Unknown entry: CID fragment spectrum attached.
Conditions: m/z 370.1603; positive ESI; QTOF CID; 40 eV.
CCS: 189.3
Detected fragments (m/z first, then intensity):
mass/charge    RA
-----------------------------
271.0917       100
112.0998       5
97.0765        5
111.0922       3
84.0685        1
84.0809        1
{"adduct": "[M+H]+", "formula": "C17H24FN3O3S", "name": "2-[4-(3-fluorobenzenesulfonyl)piperazin-1-yl]-1-(pyrrolidin-1-yl)propan-1-one", "smiles": "CC(C(=O)N1CCCC1)N1CCN(S(=O)(=O)c2cccc(F)c2)CC1"}
